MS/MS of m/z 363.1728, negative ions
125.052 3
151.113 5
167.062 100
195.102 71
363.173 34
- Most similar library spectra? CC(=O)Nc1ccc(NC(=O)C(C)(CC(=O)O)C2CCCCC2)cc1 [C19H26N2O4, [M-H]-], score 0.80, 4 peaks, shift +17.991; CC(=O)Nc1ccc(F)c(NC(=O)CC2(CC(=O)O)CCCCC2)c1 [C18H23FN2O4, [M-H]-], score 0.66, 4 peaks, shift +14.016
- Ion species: [M-H]-
- What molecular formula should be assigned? C19H25FN2O4
- Identify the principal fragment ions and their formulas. 195.102 C11H15O3-, 167.062 C8H8FN2O-, 151.113 C10H15O-, 125.052 C6H6FN2-
- Give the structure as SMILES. CC(=O)Nc1ccc(F)c(NC(=O)C(C)(CC(=O)O)C2CCCCC2)c1
- Which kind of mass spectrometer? Bruker timsTOF Pro 2
- Which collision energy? 20 eV
- CCS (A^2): 261.7
